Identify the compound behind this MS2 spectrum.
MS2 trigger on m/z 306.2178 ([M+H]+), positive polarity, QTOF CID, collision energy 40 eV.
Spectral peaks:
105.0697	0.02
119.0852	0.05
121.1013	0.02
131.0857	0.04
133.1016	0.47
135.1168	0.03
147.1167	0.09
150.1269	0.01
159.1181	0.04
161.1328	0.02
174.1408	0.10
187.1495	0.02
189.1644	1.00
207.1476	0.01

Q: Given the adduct [M+H]+, what is the neutral mass? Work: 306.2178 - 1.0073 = 305.2105 Da.
Candidates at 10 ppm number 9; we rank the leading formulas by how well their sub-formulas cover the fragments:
C17H27N3O2 +0.6 ppm, 100%
C10H24FN9O +5.7 ppm, 70%
C13H23N9 +9.4 ppm, 47%
C15H26F3N3 +8.7 ppm, 8%
Most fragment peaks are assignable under C17H27N3O2, so it is kept (+0.6 ppm, RDBE 6).
Key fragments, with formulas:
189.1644 C14H21+, loss of C3H7N3O2
174.1408 C13H18+, loss of C4H10N3O2
147.1167 C11H15+, loss of C6H13N3O2
133.1016 C10H13+, loss of C7H15N3O2
119.0852 C9H11+, loss of C8H17N3O2
The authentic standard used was N-[2-(4-tert-butyl-2,6-dimethylphenyl)ethyl]-2-(carbamoylamino)acetamide, C17H27N3O2, SMILES Cc1cc(C(C)(C)C)cc(C)c1CCNC(=O)CNC(N)=O.
